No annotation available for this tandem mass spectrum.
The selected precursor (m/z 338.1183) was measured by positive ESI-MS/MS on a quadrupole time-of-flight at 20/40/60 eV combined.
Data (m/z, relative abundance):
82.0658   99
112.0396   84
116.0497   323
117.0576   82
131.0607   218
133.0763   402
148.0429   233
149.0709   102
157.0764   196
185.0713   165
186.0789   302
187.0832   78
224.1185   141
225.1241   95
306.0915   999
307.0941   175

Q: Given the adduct [M+H]+, what is the neutral mass? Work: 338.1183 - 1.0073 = 337.1110 Da.
Of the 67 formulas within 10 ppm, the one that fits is C15H19N3O4S (+4.1 ppm, RDBE 8).
Breaking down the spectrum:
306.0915 C14H16N3O3S+, loss of methanol (CH4O)
224.1185 C14H14N3+, loss of CH6O4S
185.0713 C11H9N2O+, loss of C4H11NO3S
157.0764 C10H9N2+, loss of C5H11NO4S
149.0709 C8H9N2O+, loss of C7H11NO3S
148.0429 C5H10NO2S+, loss of C10H10N2O2
133.0763 C8H9N2+, loss of C7H11NO4S
131.0607 C8H7N2+, loss of C7H13NO4S
82.0658 C5H8N+, loss of C10H12N2O4S
We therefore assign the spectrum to COCc1ccccc1-c1noc(CC2CNCCS2(=O)=O)n1, a compound of formula C15H19N3O4S.
